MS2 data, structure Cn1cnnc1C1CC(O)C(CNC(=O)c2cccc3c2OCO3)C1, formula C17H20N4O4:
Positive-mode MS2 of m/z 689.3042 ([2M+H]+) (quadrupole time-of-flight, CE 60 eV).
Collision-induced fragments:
# big peaks, > 30 %
149.024 / 162.103 / 327.146 / 345.156
# small peaks, ≤ 5 %
148.088 / 180.112 / 205.108 / 226.086
CCS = 242.3
